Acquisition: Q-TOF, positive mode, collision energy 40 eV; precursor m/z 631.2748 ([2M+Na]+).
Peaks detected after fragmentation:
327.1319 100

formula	C16H20N2O4
precursor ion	C32H40N4NaO8+
rdbe	8
